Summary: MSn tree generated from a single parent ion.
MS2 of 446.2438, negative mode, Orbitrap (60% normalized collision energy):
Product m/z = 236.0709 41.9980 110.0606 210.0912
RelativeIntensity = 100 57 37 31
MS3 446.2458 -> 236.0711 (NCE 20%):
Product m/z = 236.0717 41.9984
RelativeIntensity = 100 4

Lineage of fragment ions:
C27H32N3O3- -(C12H22N2O)-> C15H10NO2-
adduct	[M-H]-
formula	C27H33N3O3
smiles	CC1CCN(C(=O)C2CCN(C(=O)Nc3cccc(-c4ccc5c(c4)CCO5)c3)CC2)CC1
